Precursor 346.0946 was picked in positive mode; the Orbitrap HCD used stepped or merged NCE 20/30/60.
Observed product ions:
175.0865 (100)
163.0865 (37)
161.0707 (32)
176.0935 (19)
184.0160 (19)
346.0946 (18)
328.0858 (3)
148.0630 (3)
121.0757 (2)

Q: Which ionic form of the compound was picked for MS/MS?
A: [M+H]+
Q: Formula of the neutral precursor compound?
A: C17H16ClN3O3
Q: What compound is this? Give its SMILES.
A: Cn1c(=O)n(C)c2cc(CNc3ccc(Cl)c(C(=O)O)c3)ccc21
